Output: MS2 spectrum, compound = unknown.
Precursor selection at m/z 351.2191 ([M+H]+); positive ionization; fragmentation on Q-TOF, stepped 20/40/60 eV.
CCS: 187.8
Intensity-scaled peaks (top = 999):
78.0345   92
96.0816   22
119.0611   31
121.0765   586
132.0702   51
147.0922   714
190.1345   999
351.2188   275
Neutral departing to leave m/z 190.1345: C10H11NO. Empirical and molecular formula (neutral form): C21H26N4O. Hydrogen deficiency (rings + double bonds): 11. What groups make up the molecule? amide; tertiary amine; aniline nitrogen; benzene ring; pyridine; piperazine. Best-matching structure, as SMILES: CC(C(=O)N1CCCc2ccccc21)N1CCN(c2ccccn2)CC1.
